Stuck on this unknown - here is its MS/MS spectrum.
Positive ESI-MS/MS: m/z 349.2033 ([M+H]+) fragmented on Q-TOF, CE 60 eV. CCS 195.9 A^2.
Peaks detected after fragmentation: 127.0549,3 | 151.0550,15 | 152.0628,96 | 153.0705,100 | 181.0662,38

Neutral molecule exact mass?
348.1950
Assign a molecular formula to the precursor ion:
C21H25N4O+
Which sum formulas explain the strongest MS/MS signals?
181.0662 C13H9O+, 153.0705 C12H9+, 152.0628 C12H8+, 151.0550 C12H7+
Any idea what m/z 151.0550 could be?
C12H7+
Assign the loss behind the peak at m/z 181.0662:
C8H16N4
Composition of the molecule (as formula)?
C21H24N4O
Rings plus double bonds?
12
Anyone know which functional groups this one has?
amide; tertiary amine; benzene ring; pyrazole
Best-matching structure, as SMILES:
CN(C)C(CNC(=O)c1ccc(-c2ccccc2)cc1)c1cnn(C)c1
Identified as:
N-[2-(dimethylamino)-2-(1-methyl-1H-pyrazol-4-yl)ethyl]-[1,1'-biphenyl]-4-carboxamide
